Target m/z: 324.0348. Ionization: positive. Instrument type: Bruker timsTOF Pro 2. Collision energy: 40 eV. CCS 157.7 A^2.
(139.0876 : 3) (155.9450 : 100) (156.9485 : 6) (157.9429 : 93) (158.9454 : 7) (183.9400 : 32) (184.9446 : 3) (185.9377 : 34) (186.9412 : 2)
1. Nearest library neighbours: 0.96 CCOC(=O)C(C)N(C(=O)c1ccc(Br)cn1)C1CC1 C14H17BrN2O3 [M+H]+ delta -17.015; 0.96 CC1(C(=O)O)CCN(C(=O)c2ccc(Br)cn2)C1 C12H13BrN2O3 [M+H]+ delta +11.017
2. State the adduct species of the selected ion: [M+H]+
3. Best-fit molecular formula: C13H14BrN3O2
4. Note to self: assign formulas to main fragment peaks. 183.9400 C6H3BrNO+, 155.9450 C5H3BrN+, 139.0876 C7H11N2O+
5. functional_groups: amide; lactam; pyridine; piperazine; aryl bromide
6. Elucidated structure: O=C(c1ccc(Br)cn1)N1CCN2C(=O)CCC2C1
